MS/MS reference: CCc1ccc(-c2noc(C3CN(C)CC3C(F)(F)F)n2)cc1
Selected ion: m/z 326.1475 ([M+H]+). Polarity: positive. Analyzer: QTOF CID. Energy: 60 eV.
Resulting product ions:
**BIG PEAKS (> 30 %)** 152.069 [C6H9F3N+], 112.056, 109.027 [C4H4F3+], 89.020 [C4H3F2+], 79.055 [C6H7+], 77.039 [C6H5+], 105.071, 103.055
